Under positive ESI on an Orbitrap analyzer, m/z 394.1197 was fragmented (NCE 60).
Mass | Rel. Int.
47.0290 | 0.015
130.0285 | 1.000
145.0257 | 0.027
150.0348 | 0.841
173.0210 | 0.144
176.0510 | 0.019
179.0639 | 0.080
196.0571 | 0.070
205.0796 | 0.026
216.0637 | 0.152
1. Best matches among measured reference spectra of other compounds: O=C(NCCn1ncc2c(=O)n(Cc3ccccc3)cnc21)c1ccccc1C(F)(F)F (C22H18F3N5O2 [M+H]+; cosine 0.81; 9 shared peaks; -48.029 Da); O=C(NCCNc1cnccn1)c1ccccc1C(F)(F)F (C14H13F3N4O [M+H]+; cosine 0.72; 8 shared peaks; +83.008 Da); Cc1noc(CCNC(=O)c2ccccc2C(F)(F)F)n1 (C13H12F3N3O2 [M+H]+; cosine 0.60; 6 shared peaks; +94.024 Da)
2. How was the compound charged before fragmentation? [M+H]+
3. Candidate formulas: C19H18F3N3OS (+0.4 ppm), C10H25Cl2N7O3S (+1.9 ppm), C11H22F3N5O3S2 (+2.1 ppm), C11H22F2N3O8P (+3.0 ppm); 80 CHNOPSFCl formulas within 5 ppm
4. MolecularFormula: C19H18F3N3OS
5. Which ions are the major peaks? 216.0637 C10H9F3NO+, 179.0639 C9H11N2S+, 173.0210 C8H4F3O+, 150.0348 C8H5FNO+, 130.0285 C8H4NO+
6. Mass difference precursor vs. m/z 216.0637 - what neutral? C9H10N2S
7. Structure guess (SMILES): c1(C(F)(F)F)ccccc1C(=O)NCCn1nc(C)c(-c2cccs2)c1C
